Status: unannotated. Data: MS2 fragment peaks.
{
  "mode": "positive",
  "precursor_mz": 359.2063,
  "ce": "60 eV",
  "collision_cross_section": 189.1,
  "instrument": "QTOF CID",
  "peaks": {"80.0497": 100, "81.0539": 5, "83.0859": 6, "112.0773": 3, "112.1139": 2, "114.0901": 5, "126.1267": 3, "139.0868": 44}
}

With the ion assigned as [M+Na]+, the free molecule has mass 359.2063 - 22.9892 = 336.2171.
Formula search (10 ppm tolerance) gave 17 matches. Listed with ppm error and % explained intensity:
C10H28N10OS +0.8 ppm, 100%
C17H28N4O3 +2.8 ppm, 100%
C22H28N2O -9.2 ppm, 100%
Tie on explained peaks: C17H28N4O3 vs C22H28N2O. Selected C17H28N4O3 at +2.8 ppm, RDBE 6.
Explaining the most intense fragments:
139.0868 C7H11N2O+, loss of C10H17N2NaO2
126.1267 C8H16N+, loss of C9H12N3NaO3
114.0901 C6H12NO+, loss of C11H16N3NaO2
112.0773 C6H10NO+, loss of C11H18N3NaO2
83.0859 C6H11+, loss of C11H17N4NaO3
80.0497 C5H6N+, loss of C12H22N3NaO3
Cleavage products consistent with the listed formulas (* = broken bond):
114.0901 *CN1CC(OC)CC1*
112.0773 *CN1CC(OC)CC1*
83.0859 *C1CCCCC1
Solution: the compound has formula C17H28N4O3 and SMILES n1nc(C2CC(OC)CN2CC(=O)N(C)C2CCCCC2)oc1C.
